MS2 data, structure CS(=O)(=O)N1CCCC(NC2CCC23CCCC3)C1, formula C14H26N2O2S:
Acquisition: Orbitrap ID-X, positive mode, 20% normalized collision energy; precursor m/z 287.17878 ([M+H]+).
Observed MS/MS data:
67.05412 37
109.10104 74
162.05821 9
179.08478 60
287.17874 100
